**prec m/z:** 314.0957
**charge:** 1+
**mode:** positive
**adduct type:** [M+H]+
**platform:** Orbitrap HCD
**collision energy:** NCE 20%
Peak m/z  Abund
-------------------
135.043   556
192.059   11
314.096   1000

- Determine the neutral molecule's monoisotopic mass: 313.0885
- Predicted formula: C16H15N3O2S
- Assign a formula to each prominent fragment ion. 135.043 C8H7O2+
- Putative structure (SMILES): Cc1sc2ncnc(NCc3ccc4c(c3)OCO4)c2c1C
